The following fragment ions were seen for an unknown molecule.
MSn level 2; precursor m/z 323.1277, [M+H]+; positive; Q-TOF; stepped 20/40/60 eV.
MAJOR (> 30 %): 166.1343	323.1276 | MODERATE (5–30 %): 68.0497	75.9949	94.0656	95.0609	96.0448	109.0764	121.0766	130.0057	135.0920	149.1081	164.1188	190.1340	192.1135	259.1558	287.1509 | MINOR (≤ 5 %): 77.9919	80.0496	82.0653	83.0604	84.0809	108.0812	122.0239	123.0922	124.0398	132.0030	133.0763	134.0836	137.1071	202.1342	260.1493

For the [M+H]+ case the neutral comes to 323.1277 - 1.0073 = 322.1204 Da.
Got 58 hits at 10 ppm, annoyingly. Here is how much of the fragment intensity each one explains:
C11H20FN4O4P -0.6 ppm, 93%
C10H16F2N6O4 +1.0 ppm, 91%
C15H19ClN4O2 +2.4 ppm, 97%
C13H18N6O2S -2.4 ppm, 91%
C14H19N4O3P +2.9 ppm, 92%
Evidence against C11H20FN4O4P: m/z 287.1509 is matched only by C15H19N4O2+ from C15H19ClN4O2.
Assigned: C15H19ClN4O2; ppm error +2.4; rings + double bonds 8.
MS2 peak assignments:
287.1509 C15H19N4O2+, loss of hydrogen chloride (ClH)
192.1135 C10H14N3O+, loss of C5H6ClNO
166.1343 C9H16N3+, loss of C6H4ClNO2
164.1188 C9H14N3+, loss of C6H6ClNO2
149.1081 C9H13N2+, loss of C6H7ClN2O2
109.0764 C6H9N2+, loss of C9H11ClN2O2
96.0448 C5H6NO+, loss of C10H14ClN3O
95.0609 C5H7N2+, loss of C10H13ClN2O2
75.9949 C2H3ClN+, loss of C13H17N3O2
Pieces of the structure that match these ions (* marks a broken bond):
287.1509 *c1onc(C)c1CC(=O)N1CCC(c2ccn(C)n2)CC1
192.1135 *C(=O)N1CCC(c2ccn(C)n2)CC1
166.1343 *N1CCC(c2ccn(C)n2)CC1
164.1188 *N1CCC(c2ccn(C)n2)CC1
Confirmed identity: 2-(5-chloro-3-methyl-1,2-oxazol-4-yl)-1-[4-(1-methyl-1H-pyrazol-3-yl)piperidin-1-yl]ethan-1-one, C15H19ClN4O2, Cc1noc(Cl)c1CC(=O)N1CCC(c2ccn(C)n2)CC1
